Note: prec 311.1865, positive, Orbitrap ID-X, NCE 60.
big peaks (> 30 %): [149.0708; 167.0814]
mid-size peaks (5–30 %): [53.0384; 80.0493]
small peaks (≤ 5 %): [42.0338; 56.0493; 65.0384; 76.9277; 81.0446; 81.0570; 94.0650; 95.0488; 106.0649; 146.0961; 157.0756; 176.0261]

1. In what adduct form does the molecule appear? [M+H]+
2. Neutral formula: C18H22N4O
3. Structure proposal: Cn1nc(C(=O)N2CCC(c3ccccn3)CC2)cc1C1CC1
